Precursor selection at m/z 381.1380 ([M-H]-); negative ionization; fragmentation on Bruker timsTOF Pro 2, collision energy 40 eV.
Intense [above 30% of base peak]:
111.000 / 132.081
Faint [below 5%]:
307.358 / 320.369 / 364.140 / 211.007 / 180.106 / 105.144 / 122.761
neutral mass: 382.1448
candidate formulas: C22H23ClN2O2 (+1.2 ppm), C8H19F5N10S (+4.6 ppm), C12H26F3N2O6P (-7.3 ppm); 113 CHNOPSFCl formulas within 10 ppm
formula: C22H23ClN2O2
precursor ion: C22H22ClN2O2-
fragments: 132.081 C9H10N-, 111.000 C6H4Cl-
rdbe: 12
smiles: O=C(Nc1ccc2c(c1)CCC2)C1CCN(C(=O)c2ccc(Cl)cc2)CC1
